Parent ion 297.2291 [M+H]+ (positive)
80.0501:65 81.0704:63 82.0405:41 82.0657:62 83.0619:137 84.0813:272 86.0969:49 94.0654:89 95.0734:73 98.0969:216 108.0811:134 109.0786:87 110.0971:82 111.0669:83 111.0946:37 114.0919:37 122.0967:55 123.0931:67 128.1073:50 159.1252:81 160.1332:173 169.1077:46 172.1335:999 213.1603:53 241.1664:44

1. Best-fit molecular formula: C15H28N4O2
2. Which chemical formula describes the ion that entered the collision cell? C15H29N4O2+
3. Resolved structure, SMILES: COCC1CN(Cc2cn(C(C)(C)C)nn2)CC(C)(C)O1
4. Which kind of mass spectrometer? Bruker timsTOF Pro 2
5. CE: 40 eV
6. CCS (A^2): 176.8
